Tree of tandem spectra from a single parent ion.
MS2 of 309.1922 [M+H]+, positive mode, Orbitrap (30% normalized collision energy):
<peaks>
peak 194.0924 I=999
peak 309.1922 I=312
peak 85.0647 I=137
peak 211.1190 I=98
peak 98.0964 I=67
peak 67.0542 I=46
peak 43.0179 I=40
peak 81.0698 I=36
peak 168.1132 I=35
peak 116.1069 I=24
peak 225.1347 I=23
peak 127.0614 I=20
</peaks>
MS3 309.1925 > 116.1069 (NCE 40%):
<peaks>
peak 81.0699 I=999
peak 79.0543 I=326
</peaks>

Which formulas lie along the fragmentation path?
C15H25N4O3+ -(C9H11N3O2)-> C6H14NO+
Deduce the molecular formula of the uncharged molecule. C15H24N4O3
Structure, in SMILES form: O=C(Nc1cnn(CC2CCCO2)c1)NC1CCC(O)CC1
